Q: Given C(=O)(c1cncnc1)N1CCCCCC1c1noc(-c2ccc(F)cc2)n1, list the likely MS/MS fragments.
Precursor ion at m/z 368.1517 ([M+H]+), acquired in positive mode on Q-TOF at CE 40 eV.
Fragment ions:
79.030	9
95.030	5
96.081	5
107.024	100
123.025	23
204.114	12
260.120	2
